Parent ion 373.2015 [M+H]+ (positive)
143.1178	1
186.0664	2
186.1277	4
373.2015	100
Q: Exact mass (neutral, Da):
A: 372.1950
Q: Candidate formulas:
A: C16H34Cl2N2O3 (-1.1 ppm), C15H25F5N4O (-1.7 ppm), C23H24N4O (-2.1 ppm), C17H28F4O4 (+5.0 ppm); 30 CHNOPSFCl formulas within 5 ppm
Q: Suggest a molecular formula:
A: C23H24N4O
Q: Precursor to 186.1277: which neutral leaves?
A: C10H9N3O
Q: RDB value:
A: 14
Q: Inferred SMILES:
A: Cc1nc(-c2ccc(C(=O)N3C4CCC3CC(c3ccccc3)C4)cc2)n[nH]1
Q: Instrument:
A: Orbitrap ID-X
Q: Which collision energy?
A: NCE 20%
